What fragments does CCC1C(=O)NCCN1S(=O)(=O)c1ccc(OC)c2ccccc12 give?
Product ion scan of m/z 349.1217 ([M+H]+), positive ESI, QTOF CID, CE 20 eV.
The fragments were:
127.087 3
157.065 17
163.054 37
173.060 20
205.032 3
221.027 46
321.127 100
349.123 3
